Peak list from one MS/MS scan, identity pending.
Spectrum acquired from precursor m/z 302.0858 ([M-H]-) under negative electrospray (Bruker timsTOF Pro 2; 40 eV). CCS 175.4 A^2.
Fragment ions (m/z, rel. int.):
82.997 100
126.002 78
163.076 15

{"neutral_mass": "303.0929", "precursor_ion": "C16H16NO3S-", "fragments": "163.076 C10H11O2-, 126.002 C5H4NOS-, 82.997 C4H3S-", "formula": "C16H17NO3S", "rdbe": "9", "groups": "carboxylic acid, amide, benzene ring, thiophene", "smiles": "C(NC(=O)c1cccs1)C(Cc1ccccc1C)C(=O)O"}
